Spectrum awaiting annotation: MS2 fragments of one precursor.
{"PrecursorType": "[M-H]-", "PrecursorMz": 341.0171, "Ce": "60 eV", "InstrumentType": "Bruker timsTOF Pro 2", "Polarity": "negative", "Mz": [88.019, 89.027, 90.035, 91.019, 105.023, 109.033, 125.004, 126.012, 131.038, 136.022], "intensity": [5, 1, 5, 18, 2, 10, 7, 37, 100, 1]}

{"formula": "C14H12ClFN2O3S", "smiles": "CC(=O)Nc1cc(S(=O)(=O)Nc2cccc(Cl)c2)ccc1F"}
